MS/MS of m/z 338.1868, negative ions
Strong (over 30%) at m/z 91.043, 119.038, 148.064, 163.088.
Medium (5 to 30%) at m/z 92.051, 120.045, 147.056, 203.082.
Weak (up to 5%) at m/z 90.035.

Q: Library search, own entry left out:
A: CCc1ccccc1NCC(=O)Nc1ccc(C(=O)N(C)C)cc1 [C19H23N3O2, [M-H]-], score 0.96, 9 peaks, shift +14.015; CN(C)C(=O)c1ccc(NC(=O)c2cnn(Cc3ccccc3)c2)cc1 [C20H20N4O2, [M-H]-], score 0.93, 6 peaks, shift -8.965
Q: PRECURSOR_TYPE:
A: [M-H]-
Q: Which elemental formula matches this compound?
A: C20H25N3O2
Q: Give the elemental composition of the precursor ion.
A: C20H24N3O2-
Q: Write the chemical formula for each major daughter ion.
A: 203.082 C11H11N2O2-, 163.088 C9H11N2O-, 148.064 C8H8N2O-, 147.056 C8H7N2O-, 120.045 C7H6NO-, 119.038 C7H5NO-, 92.051 C6H6N-, 91.043 C6H5N-
Q: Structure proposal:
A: CC(C)c1ccccc1NCC(=O)Nc1ccc(C(=O)N(C)C)cc1
Q: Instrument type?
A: Bruker timsTOF Pro 2
Q: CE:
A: 60 eV
Q: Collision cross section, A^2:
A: 196.5
